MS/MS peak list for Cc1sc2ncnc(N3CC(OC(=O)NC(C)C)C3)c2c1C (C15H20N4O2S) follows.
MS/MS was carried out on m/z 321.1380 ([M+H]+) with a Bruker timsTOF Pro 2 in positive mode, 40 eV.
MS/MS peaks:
138.0379 (2.7) / 158.0847 (3.3) / 163.0328 (24.2) / 165.0488 (7.7) / 179.0640 (3.4) / 180.0600 (15.5) / 189.0396 (3.0) / 190.0443 (7.3) / 191.0641 (6.5) / 192.0597 (63.1) / 202.0441 (2.5) / 203.0515 (5.8) / 204.0596 (9.0) / 206.0751 (13.8) / 218.0750 (100.0) / 236.0856 (92.7)
Collision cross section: 178.0
